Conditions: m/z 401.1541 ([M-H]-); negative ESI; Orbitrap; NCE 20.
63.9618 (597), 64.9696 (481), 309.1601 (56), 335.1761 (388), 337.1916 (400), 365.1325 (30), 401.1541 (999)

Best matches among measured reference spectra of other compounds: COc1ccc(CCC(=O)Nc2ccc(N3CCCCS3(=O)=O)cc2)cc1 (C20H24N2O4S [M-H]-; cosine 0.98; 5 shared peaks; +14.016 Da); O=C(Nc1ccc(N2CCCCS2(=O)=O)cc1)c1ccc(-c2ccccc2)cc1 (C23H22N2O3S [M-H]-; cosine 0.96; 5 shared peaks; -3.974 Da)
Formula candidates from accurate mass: C21H26N2O4S (+0.1 ppm), C21H23F5O2 (-1.1 ppm), C27H21F3 (+4.6 ppm); 69 CHNOPSFCl formulas within 5 ppm
What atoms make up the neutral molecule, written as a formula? C21H26N2O4S
What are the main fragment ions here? 337.1916 C21H25N2O2-, 64.9696 HO2S-, 63.9618 O2S-
Which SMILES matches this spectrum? CCCCOc1ccc(C(=O)Nc2ccc(N3CCCCS3(=O)=O)cc2)cc1
